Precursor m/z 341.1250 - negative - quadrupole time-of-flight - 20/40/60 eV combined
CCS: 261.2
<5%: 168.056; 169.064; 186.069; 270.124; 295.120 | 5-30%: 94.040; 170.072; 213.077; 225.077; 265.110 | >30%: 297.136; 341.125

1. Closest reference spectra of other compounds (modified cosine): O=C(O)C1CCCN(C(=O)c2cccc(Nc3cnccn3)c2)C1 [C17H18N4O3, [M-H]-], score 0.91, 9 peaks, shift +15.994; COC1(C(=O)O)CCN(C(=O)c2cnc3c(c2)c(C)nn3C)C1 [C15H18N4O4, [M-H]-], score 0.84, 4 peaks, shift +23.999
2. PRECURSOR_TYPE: [M-H]-
3. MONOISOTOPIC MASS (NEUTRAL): 342.1328
4. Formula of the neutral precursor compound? C17H18N4O4
5. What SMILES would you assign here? COC1(C(=O)O)CCN(C(=O)c2cccc(Nc3cnccn3)c2)C1
6. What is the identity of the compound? 3-methoxy-1-{3-[(pyrazin-2-yl)amino]benzoyl}pyrrolidine-3-carboxylic acid
